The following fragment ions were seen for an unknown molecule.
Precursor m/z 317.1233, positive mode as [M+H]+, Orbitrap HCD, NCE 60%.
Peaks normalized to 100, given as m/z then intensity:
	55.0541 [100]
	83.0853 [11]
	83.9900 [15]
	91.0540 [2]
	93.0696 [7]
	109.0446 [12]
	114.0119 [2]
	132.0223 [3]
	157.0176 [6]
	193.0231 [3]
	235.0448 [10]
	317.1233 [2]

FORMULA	C16H17FN4S
SMILES	Fc1ccc(Cc2nnc3sc(C4CCCCC4)nn23)cc1
